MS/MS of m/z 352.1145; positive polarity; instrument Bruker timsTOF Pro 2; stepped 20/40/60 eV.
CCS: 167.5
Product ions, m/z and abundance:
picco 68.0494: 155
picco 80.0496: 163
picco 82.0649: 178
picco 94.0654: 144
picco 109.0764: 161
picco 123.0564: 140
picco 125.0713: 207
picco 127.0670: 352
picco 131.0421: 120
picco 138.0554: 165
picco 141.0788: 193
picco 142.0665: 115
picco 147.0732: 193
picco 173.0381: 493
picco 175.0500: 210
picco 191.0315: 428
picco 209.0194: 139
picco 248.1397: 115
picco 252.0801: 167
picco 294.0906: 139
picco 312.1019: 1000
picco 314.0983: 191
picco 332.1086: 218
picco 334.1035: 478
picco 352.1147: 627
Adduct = [M+H]+
Formula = C13H19F2N3O4S
Smiles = Cc1nn(C)c(S(=O)(=O)N2CCCC(CC(=O)O)C2)c1C(F)F
